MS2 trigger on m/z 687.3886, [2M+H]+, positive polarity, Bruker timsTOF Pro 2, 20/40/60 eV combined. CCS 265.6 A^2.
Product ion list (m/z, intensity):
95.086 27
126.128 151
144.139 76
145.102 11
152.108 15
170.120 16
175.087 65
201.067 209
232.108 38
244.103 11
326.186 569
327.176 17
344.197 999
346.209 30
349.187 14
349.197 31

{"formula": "C19H25N3O3", "fragments": "344.197 C19H26N3O3+; 326.186 C19H24N3O2+; 232.108 C12H14N3O2+; 201.067 C11H9N2O2+; 175.087 C10H11N2O+; 144.139 C8H18NO+; 126.128 C8H16N+", "smiles": "CN(CC1CCCCC1O)C(=O)NCc1cc(=O)[nH]c2ccccc12"}
